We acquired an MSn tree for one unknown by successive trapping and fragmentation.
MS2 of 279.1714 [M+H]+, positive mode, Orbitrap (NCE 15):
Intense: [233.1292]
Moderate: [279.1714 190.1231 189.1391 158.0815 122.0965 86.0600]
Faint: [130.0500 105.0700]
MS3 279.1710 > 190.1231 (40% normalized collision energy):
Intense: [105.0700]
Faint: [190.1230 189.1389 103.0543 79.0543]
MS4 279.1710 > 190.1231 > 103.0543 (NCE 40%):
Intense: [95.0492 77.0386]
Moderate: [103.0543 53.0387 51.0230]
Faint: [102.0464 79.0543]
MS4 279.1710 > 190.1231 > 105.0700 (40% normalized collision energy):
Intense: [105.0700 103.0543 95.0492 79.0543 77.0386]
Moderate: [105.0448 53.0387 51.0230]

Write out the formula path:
C15H23N2O3+ -(C3H7NO2)-> C12H16NO+ -(C4H9NO)-> C8H7+
C15H23N2O3+ -(C3H7NO2)-> C12H16NO+ -(C4H7NO)-> C8H9+
What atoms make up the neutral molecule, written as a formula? C15H22N2O3
Compound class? Organic acids and derivatives > Carboxylic acids and derivatives > Amino acids, peptides, and analogues
So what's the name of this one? santacruzamate A
Q: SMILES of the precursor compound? CCOC(=O)NCCCC(=O)NCCc1ccccc1
